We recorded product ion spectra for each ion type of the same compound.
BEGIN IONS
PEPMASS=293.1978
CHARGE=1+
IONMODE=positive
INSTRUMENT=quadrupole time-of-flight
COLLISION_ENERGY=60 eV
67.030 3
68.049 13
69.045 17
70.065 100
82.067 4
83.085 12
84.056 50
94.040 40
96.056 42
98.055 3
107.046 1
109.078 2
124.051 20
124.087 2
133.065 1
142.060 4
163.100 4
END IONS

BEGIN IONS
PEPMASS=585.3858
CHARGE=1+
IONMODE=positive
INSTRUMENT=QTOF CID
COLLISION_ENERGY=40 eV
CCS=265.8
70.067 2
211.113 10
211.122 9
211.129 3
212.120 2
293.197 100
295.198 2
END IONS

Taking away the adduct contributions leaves 292.1905 from 293.1978 as [M+H]+, 292.1893 from 585.3858 as [2M+H]+.
1. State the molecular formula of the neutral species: C15H24N4O2
2. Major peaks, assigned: from the [2M+H]+ precursor, 293.197 C15H25N4O2+
3. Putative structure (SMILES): O=C(COC1CCCCC1)Nc1ccn(C2CCNC2)n1
